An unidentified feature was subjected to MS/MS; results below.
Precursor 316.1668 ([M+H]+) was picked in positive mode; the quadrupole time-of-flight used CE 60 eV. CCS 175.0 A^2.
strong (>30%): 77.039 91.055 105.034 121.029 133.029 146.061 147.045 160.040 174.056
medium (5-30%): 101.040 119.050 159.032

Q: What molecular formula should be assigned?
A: C17H21N3O3
Q: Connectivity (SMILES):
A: CC1COCCN(C(=O)c2ccccc2Oc2cnn(C)c2)C1
